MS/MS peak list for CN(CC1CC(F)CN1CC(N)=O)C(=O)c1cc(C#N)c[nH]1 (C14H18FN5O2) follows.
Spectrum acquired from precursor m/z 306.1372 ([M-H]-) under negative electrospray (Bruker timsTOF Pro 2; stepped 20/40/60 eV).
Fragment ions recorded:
MZ: 90.0232 91.0309 104.0385 118.0174 146.0363 148.0520 160.0524 162.0676 214.0974 241.1100 243.1251 261.1160 286.1311 306.1373
INTENSITY: 0.43 0.39 0.25 0.20 0.03 0.39 0.15 0.06 0.02 0.10 0.13 0.04 0.94 1.00
CCS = 168.4
